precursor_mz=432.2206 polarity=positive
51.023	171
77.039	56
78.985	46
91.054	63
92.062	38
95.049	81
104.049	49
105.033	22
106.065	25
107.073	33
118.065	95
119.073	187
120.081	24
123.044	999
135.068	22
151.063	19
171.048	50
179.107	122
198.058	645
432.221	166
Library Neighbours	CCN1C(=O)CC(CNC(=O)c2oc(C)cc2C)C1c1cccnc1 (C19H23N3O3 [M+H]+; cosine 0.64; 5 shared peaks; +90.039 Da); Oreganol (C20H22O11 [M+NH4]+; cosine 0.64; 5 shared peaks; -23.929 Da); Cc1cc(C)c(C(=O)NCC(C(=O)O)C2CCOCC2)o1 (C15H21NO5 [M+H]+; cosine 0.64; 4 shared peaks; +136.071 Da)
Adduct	[M+H]+
Neutral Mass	431.2130
Formula	C24H33NO4S
Fragments	198.058 C9H12NO2S+; 123.044 C7H7O2+; 119.073 C8H9N+
Smiles	C(C)(C)(C)Oc1cc(CCC(C)(C)N2Cc3ccc(S(C)(=O)=O)cc3C2)ccc1O
Instrument	Orbitrap ID-X, MSn scans merged into one pseudo-MS2
Collision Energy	stepped or merged NCE 15/20/40/60
